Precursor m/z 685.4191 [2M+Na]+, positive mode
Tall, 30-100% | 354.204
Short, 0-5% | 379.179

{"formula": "C20H29NO3", "precursor_ion": "C40H58N2NaO6+", "fragments": "354.204 C20H29NNaO3+", "instrument": "Bruker timsTOF Pro 2", "collision_energy": "60 eV", "ccs": "267.0"}
